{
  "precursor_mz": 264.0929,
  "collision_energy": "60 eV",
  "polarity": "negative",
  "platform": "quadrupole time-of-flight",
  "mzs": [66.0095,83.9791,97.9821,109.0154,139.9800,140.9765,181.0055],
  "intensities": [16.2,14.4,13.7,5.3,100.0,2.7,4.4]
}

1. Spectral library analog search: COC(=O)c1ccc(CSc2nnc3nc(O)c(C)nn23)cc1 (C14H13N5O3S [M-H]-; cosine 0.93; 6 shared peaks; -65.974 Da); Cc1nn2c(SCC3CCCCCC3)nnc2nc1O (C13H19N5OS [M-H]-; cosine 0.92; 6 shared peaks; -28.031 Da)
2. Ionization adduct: [M-H]-
3. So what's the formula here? C11H15N5OS
4. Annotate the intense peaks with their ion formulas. 181.0055 C5H3N5OS-
5. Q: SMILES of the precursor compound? Cc1nn2c(SCC3CCCC3)nnc2nc1O
